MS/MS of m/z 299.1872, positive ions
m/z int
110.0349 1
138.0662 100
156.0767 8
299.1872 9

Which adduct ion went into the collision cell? [M+H]+. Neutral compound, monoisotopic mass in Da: 298.1794. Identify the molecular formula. C17H22N4O. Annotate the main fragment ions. 138.0662 C6H8N3O+. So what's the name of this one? 1-(2-ethyl-5-methyl-2H-1,2,3-triazole-4-carbonyl)-1,2,3,4,5,6-hexahydro-1-benzazocine. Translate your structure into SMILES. CCn1nc(C)c(C(=O)N2CCCCCc3ccccc32)n1. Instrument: Orbitrap ID-X. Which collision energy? NCE 30%.
